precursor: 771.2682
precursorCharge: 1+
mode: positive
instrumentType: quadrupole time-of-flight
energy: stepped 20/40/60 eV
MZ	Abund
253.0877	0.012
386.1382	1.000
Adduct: [2M+H]+
Neutral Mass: 385.1308
Formula: C16H23N3O6S
